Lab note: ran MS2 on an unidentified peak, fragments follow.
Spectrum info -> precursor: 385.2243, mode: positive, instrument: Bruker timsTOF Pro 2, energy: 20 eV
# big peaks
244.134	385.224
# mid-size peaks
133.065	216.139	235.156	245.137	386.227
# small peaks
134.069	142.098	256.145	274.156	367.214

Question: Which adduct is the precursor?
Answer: [M+H]+
Question: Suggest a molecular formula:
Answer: C21H28N4O3
Question: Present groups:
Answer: amide; methoxy; benzene ring; piperidine; pyrazole
Question: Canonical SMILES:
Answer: COCCn1ccc(NC(=O)C2CCCN(C(=O)c3cc(C)cc(C)c3)C2)n1
